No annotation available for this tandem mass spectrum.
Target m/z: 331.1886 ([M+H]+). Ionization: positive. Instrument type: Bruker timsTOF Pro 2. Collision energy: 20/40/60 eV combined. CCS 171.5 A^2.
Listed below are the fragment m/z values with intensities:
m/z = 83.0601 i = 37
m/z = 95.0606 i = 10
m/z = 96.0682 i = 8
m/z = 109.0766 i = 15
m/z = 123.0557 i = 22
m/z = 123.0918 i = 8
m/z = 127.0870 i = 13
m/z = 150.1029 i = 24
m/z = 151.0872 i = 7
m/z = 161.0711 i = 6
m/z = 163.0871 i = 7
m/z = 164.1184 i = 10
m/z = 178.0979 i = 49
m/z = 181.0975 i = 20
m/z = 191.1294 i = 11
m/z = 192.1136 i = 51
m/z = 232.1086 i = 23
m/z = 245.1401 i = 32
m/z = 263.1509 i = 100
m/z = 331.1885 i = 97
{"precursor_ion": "C16H23N6O2+", "formula": "C16H22N6O2", "rdbe": "9", "groups": "amide; lactam; imidazole; pyrazole", "smiles": "CN1C(=O)CCC(NC(=O)CCn2cccn2)C1c1nccn1C", "name": "N-[(2R,3R)-1-methyl-2-(1-methyl-1H-imidazol-2-yl)-6-oxopiperidin-3-yl]-3-(1H-pyrazol-1-yl)propanamide"}
